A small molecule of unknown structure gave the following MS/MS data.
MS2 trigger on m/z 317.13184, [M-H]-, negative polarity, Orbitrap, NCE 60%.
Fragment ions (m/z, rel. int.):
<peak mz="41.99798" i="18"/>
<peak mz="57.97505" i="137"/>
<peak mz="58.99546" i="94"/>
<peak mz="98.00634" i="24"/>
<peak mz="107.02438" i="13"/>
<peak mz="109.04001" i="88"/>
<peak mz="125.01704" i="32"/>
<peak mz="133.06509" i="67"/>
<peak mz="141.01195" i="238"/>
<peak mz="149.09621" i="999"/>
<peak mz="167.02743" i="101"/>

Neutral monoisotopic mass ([M-H]-): 317.13184 + 1.0073 = 318.1391 Da
Note: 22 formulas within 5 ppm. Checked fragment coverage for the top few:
C10H19FN8OS +1.4 ppm, 100%
C16H24ClFO3 -2.2 ppm, 66%
C17H22N2O2S -3.4 ppm, 100%
C8H24FN6O2PS -3.8 ppm, 74%
C9H24ClFN6OS -4.3 ppm, 69%
Parsimony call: C17H22N2O2S (-3.4 ppm, RDBE 8) beats C10H19FN8OS, which covers the fragments equally but needs more heteroatom kinds.
Given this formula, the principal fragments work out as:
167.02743 C7H7N2OS-, loss of C10H14O
149.09621 C10H13O-, loss of C7H8N2OS
141.01195 C5H5N2OS-, loss of C12H16O
109.04001 C5H5N2O-, loss of C12H16OS
58.99546 C2H3S-, loss of C15H18N2O2
Bond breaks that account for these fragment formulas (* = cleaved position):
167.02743 *CCSc1nc(=O)cc(C)[nH]1
149.09621 *Oc1ccc(C(C)(C)C)cc1
141.01195 *Sc1nc(=O)cc(C)[nH]1
109.04001 *c1nc(=O)cc(C)[nH]1
The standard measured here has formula C17H22N2O2S and structure Cc1cc(=O)nc(SCCOc2ccc(C(C)(C)C)cc2)[nH]1.
